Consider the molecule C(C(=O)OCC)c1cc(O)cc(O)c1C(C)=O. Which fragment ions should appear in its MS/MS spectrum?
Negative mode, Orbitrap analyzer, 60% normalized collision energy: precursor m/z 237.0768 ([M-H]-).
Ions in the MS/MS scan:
over 30%: 41.003	65.003	81.034	103.055	105.034	123.045	147.044	149.024. 5 to 30%: 119.050	122.037	191.034	195.065.
